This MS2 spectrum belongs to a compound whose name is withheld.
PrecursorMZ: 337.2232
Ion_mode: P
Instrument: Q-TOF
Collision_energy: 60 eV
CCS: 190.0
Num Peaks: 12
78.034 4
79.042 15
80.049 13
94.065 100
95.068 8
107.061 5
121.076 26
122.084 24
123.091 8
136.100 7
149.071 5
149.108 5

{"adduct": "[M+H]+", "formula": "C17H28N4O3", "smiles": "n1ccc(C(=O)N2CCN(CC(O)COCC)CC2)cc1N(C)C", "name": "1-{4-[2-(dimethylamino)pyridine-4-carbonyl]piperazin-1-yl}-3-ethoxypropan-2-ol"}
